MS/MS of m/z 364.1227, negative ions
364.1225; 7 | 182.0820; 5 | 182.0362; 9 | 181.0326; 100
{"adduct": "[M-H]-", "formula": "C18H23NO5S", "fragments": "182.0820 C9H12NO3-, 181.0326 C9H9O2S-", "groups": "carboxylic acid; amide; sulfone; benzene ring; piperidine", "smiles": "O=C(O)C1CCCN(C(=O)CCS(=O)(=O)c2ccc3c(c2)CCC3)C1", "instrument": "Bruker timsTOF Pro 2", "collision_energy": "20 eV", "ccs": "179.8"}
